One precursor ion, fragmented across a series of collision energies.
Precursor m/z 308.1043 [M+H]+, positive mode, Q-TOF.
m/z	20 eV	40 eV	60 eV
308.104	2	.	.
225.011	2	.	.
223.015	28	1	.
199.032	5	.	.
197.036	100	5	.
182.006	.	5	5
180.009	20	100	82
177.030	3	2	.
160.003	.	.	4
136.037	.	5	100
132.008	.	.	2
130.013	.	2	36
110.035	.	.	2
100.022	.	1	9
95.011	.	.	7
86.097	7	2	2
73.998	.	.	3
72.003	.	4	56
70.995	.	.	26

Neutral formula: C12H16F3N3OS. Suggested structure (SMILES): n1c(C)csc1C(NC(=O)NC1(CC)CC1)C(F)(F)F.
